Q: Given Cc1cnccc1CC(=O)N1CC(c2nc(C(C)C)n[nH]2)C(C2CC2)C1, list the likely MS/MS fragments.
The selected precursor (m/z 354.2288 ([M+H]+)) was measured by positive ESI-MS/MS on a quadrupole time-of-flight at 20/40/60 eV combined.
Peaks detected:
106.0657: 53 C7H8N+
112.0874: 40 C5H10N3+
134.0610: 868 C8H8NO+
138.1033: 43 C7H12N3+
150.1035: 41 C8H12N3+
190.1349: 59 C11H16N3+
192.1505: 187 C11H18N3+
221.1769: 999 C12H21N4+
CCS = 200.2
